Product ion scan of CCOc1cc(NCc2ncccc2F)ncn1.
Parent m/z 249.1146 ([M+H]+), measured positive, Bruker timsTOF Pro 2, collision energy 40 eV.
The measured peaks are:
Big peaks [> 30 %] at m/z 110.0409.
Mid-size peaks [5–30 %] at m/z 177.0464 / 83.0295.
Small peaks [≤ 5 %] at m/z 90.0348 / 149.0516.
